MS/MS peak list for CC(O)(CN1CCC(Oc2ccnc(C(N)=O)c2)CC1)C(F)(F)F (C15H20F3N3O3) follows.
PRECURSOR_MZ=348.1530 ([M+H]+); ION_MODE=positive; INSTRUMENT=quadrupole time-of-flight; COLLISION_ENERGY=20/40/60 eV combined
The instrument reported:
98.0966:4 138.0531:5 139.0510:10 156.0636:8 182.0790:4 210.1105:100 348.1537:8
